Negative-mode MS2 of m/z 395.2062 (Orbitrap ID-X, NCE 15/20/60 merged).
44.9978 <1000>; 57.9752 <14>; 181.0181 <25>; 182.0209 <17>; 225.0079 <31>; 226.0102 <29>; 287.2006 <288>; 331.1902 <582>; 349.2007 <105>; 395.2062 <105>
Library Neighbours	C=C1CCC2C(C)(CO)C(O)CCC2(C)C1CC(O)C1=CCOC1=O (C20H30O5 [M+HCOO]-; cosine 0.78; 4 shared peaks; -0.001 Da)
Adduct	[M+HCOO]-
Formula	C20H30O5
Fragments	331.1902 C20H27O4-; 287.2006 C19H27O2-; 44.9978 CHO2-
Rdbe	6
Np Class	Terpenoids / Diterpenoids / Labdane diterpenoids
Groups	lactone, alcohol
Smiles	C1(O)CCC2(C)C(CC=C3C(=O)OCC3O)C(=C)CCC2C1(C)CO
Name	Andrographolide
Main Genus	Andrographis
